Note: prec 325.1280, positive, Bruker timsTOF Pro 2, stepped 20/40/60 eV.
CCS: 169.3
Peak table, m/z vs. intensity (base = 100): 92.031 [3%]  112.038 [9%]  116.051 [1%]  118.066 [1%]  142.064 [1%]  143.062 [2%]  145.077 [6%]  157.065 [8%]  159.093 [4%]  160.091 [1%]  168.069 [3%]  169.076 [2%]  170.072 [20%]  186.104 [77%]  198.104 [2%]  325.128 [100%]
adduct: [M+H]+
formula: C15H15F3N4O
smiles: Cc1cccc2ncnc(NC3CCN(CC(F)(F)F)C3=O)c12
name: 3-[(5-methylquinazolin-4-yl)amino]-1-(2,2,2-trifluoroethyl)pyrrolidin-2-one
